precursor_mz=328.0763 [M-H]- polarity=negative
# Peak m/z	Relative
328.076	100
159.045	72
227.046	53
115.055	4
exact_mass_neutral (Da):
329.0834
Which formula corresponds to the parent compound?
C16H15N3O3S
Assign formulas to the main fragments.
159.045 C10H7O2-, 115.055 C9H7-
Resolved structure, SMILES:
Cc1ccc2oc(C(=O)Nc3nnc(C(C)C)s3)cc(=O)c2c1
State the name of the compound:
6-methyl-4-oxo-N-[5-(propan-2-yl)-1,3,4-thiadiazol-2-yl]-4H-chromene-2-carboxamide
Which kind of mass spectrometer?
Bruker timsTOF Pro 2
CE:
stepped 20/40/60 eV
Collision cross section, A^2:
184.2
